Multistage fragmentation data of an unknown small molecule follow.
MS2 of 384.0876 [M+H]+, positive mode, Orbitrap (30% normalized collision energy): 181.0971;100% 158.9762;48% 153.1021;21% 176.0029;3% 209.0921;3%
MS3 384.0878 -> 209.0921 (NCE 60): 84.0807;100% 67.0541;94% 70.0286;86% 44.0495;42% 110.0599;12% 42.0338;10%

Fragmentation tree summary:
C17H20Cl2N3O3+ -(C7H7Cl2N)-> C10H13N2O3+
Formula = C17H19Cl2N3O3
Smiles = CC(C(=O)NCc1ccc(Cl)cc1Cl)N1C(=O)NC2(CCCC2)C1=O
